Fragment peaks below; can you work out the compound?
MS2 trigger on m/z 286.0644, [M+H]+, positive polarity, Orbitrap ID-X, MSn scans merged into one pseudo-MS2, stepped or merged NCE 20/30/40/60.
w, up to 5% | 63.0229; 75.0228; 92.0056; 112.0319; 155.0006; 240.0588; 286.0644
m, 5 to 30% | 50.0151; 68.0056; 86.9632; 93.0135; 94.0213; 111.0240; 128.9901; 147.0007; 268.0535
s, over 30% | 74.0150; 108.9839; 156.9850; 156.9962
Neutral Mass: 285.0568
Precursor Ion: C13H14ClFNO3+
Fragments: 156.9850 C7H3ClFO+; 128.9901 C6H3ClF+; 108.9839 C6H2Cl+; 94.0213 C6H3F+; 74.0150 C6H2+
Formula: C13H13ClFNO3
Rdbe: 7
Groups: carboxylic acid; amide; benzene ring; piperidine; aryl fluoride; aryl chloride
Smiles: Fc1cccc(Cl)c1C(=O)N1CCCC(C(=O)O)C1
